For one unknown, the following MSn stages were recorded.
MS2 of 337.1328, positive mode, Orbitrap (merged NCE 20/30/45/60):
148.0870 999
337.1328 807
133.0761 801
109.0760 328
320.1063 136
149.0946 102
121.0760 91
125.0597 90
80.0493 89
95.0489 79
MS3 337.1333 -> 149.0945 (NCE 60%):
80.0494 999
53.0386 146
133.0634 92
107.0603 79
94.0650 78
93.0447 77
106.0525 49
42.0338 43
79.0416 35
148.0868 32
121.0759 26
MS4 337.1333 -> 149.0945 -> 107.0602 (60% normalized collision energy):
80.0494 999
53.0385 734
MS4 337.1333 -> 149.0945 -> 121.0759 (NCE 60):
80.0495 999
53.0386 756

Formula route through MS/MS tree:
C15H21N4O3S+ -(C7H10NO3S)-> C8H11N3+ -(C2H4N)-> C6H7N2+
C15H21N4O3S+ -(C7H10NO3S)-> C8H11N3+ -(CH2N)-> C7H9N2+
Name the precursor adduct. [M+H]+
Candidate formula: C15H20N4O3S
Structure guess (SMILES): COc1cccc(S(=O)(=O)N2CC(N)C(c3cn(C)cn3)C2)c1
Which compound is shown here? rac-(3R,4S)-1-(3-methoxybenzenesulfonyl)-4-(1-methyl-1H-imidazol-4-yl)pyrrolidin-3-amine
